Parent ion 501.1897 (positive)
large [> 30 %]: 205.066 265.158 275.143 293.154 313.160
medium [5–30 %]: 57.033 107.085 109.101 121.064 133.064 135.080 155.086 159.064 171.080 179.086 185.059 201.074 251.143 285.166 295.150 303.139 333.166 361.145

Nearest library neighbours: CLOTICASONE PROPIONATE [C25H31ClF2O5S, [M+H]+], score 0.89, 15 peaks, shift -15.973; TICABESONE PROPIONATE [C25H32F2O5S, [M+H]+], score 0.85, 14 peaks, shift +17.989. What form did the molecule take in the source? [M+H]+. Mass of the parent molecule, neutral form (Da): 500.1844. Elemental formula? C25H31F3O5S. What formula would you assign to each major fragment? 333.166 C20H23F2O2+; 313.160 C20H22FO2+; 205.066 C12H10FO2+; 185.059 C12H9O2+; 179.086 C11H12FO+; 121.064 C8H9O+; 109.101 C8H13+; 107.085 C8H11+. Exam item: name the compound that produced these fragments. Fluticasone propionate. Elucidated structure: CCC(=O)OC1(C(=O)SCF)C(C)CC2C3CC(F)C4=CC(=O)C=CC4(C)C3(F)C(O)CC21C. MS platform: Orbitrap ID-X. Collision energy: NCE 20%.
